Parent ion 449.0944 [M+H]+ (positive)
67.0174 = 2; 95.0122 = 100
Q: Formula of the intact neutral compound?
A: C19H20N4O5S2
Q: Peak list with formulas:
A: 95.0122 C5H3O2+
Q: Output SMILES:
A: O=C(c1ccoc1)N1CCN(S(=O)(=O)c2cc(-c3noc(C4CCC4)n3)cs2)CC1
Q: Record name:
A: 1-{[4-(5-CYCLOBUTYL-1,2,4-OXADIAZOL-3-YL)THIOPHEN-2-YL]SULFONYL}-4-(FURAN-3-CARBONYL)PIPERAZINE
Q: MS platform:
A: Orbitrap ID-X
Q: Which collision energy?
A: NCE 60
